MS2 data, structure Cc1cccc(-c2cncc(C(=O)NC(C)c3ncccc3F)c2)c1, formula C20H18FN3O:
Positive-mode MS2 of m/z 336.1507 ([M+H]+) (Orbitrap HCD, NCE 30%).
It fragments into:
Peak m/z: 196.076,124.056,213.102,186.091,199.042,336.152,168.081,69.045,121.076,107.060,153.091
RelativeIntensity: 100,81,45,20,19,10,6,5,4,3,3
